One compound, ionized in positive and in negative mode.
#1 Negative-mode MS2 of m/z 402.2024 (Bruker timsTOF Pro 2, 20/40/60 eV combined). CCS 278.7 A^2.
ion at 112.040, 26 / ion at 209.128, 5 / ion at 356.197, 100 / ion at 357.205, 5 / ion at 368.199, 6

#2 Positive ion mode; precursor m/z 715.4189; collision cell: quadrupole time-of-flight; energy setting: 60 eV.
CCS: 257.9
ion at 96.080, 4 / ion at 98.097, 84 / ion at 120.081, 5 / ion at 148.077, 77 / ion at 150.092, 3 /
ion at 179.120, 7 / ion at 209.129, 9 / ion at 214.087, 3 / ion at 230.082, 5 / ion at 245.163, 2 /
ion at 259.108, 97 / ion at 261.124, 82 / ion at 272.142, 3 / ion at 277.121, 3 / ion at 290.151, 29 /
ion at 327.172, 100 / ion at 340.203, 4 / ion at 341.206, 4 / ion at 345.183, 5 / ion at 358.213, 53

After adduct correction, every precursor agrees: 357.2042 from 402.2024 as [M+HCOO]-, 357.2058 from 715.4189 as [2M+H]+.
Formula	C20H27N3O3
Fragments	from the [2M+H]+ precursor, 327.172 C19H23N2O3+; 261.124 C14H17N2O3+; 259.108 C14H15N2O3+; 148.077 C9H10NO+; 98.097 C6H12N+
Smiles	CNC(=O)c1ccc(CN(C)C(=O)C2CC(=O)N(C3CCCC3)C2)cc1
